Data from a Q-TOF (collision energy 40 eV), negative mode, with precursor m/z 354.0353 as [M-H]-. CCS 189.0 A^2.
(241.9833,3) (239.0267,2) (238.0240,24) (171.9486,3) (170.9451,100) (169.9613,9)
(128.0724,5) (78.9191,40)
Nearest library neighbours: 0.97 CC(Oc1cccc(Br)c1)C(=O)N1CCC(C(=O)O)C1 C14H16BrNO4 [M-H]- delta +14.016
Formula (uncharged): C15H18BrNO4
Which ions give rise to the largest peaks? 238.0240 C11H13BrN-, 170.9451 C6H4BrO-, 78.9191 Br-
What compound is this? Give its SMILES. CC(Oc1cccc(Br)c1)C(=O)N1CCC(C)(C(=O)O)C1
